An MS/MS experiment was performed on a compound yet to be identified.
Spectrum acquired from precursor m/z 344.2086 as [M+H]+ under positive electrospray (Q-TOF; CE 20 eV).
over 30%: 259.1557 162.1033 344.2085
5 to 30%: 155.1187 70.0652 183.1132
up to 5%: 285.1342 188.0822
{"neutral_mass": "343.2008", "precursor_ion": "C18H26N5O2+", "fragments": "259.1557 C14H19N4O+, 183.1132 C9H15N2O2+, 162.1033 C9H12N3+, 155.1187 C8H15N2O+, 70.0652 C4H8N+", "diagnostic_ions": "70.0652 = pyrrolinium (proline/pyrrolidine immonium)", "formula": "C18H25N5O2", "rdbe": "9", "groups": "amide, urea, benzene ring, pyrrolidine, imidazole", "smiles": "Cc1nc2cc(NC(=O)C3CCCN3C(=O)NC(C)C)ccc2n1C"}
